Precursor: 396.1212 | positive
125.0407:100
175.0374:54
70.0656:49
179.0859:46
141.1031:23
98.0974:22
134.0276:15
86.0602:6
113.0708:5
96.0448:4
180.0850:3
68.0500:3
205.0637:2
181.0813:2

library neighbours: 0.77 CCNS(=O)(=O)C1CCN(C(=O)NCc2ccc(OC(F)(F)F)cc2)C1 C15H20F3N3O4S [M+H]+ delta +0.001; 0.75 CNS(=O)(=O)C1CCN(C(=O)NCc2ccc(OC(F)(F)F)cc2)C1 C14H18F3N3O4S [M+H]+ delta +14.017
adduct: [M+H]+
candidate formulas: C18H22NO7P (+1.4 ppm), C13H23ClFN7S2 (+2.6 ppm), C15H20F3N3O4S (+3.2 ppm), C16H13F4N7O (+5.4 ppm), C9H21F3N7O3PS (+5.8 ppm); 155 CHNOPSFCl formulas within 10 ppm
formula: C15H20F3N3O4S
diagnostic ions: 70.0656 = pyrrolinium (proline/pyrrolidine immonium)
smiles: S(=O)(=O)(NCC)C1CCN(C(=O)NCc2ccc(OC(F)F)c(F)c2)C1
instrument: Bruker timsTOF Pro 2
collision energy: 40 eV
ccs: 187.2
